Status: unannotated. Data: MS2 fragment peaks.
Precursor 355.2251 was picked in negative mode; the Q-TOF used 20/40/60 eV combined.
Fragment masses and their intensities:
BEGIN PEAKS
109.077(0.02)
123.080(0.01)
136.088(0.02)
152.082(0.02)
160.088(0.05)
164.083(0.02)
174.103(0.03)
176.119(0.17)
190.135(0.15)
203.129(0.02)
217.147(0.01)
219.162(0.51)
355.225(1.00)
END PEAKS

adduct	[M-H]-
neutral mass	356.2325
precursor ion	C19H27N6O-
fragments	219.162 C12H19N4-, 190.135 C11H16N3-, 176.119 C10H14N3-, 174.103 C10H12N3-, 160.088 C9H10N3-
formula	C19H28N6O
rdbe	9
groups	amide; pyrrolidine; pyrazole
smiles	CC(C)c1n[nH]c(C2CN(C(=O)c3cc(C(C)C)[nH]n3)CC2C2CC2)n1
